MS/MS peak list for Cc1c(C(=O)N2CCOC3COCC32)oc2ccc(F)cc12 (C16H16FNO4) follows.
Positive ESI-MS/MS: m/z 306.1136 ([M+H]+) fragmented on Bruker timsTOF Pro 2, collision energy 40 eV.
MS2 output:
mz  relative abundance  annotation
177.035  1.00  C10H6FO2+
121.045  0.08  C8H6F+
101.039  0.04  C8H5+
149.040  0.03  C9H6FO+
CCS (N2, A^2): 165.7
